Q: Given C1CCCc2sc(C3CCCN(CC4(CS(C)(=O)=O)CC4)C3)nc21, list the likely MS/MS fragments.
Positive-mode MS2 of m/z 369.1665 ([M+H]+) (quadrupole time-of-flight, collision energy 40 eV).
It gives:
67.0546:17[C5H7+] 166.0691:49[C9H12NS+] 190.0902:33[C8H16NO2S+] 194.1004:48[C11H16NS+] 206.1001:20[C12H16NS+] 223.1265:78[C12H19N2S+] 235.1268:39[C13H19N2S+] 369.1673:100[C18H29N2O2S2+]
Collision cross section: 182.7
